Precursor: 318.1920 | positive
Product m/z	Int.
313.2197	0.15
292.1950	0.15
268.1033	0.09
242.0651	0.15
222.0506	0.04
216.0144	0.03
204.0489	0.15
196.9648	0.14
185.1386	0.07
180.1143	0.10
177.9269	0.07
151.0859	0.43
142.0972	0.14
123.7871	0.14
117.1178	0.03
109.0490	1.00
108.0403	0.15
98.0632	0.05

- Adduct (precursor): [M+H]+
- Monoisotopic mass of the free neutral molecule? 317.1852
- Candidate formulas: C16H31NOS2 (+0.1 ppm), C13H27ClF3N3 (+0.5 ppm), C11H24ClN9 (+1.3 ppm), C16H23N5O2 (-1.4 ppm); 14 CHNOPSFCl formulas within 10 ppm
- Top-ranked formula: C16H23N5O2
- What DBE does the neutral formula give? 8
- Proposed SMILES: CN(C)C(=O)c1ccc(CNc2nnc(CC3CCCC3)o2)[nH]1
- MS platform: Bruker timsTOF Pro 2
- Collision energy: 20/40/60 eV combined
- Collision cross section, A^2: 202.0
